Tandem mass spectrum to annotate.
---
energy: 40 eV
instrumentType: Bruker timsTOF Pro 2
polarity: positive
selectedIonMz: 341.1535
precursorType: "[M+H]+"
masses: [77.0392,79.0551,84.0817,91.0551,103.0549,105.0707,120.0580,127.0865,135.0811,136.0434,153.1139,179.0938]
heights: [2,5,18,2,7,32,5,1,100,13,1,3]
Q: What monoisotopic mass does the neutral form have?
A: 340.1457
Q: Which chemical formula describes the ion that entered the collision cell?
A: C16H25N2O4S+
Q: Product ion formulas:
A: 135.0811 C9H11O+, 105.0707 C8H9+, 84.0817 C5H10N+
Q: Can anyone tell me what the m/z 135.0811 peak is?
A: C9H11O+
Q: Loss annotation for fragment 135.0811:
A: C7H14N2O3S
Q: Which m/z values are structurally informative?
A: 77.0392 = phenyl
Q: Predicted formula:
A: C16H24N2O4S
Q: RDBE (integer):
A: 6
Q: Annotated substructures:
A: sulfone; methoxy; urea; benzene ring
Q: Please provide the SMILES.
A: c1(C(C)N(CC)C(=O)N2CCS(=O)(=O)CC2)cccc(OC)c1
